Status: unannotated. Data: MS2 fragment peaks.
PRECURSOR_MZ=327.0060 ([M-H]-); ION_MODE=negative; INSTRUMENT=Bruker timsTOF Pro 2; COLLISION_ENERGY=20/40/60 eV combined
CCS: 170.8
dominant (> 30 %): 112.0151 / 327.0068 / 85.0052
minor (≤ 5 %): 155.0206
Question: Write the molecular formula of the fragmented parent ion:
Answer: C12H9Cl2N4O3-
Question: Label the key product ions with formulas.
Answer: 155.0206 C4H3N4O3-; 112.0151 C3H2N3O2-
Question: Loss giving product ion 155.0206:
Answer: C8H6Cl2
Question: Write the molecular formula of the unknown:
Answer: C12H10Cl2N4O3
Question: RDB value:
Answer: 9
Question: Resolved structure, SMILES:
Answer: O=C(NCCc1cccc(Cl)c1Cl)c1n[nH]cc1[N+](=O)[O-]
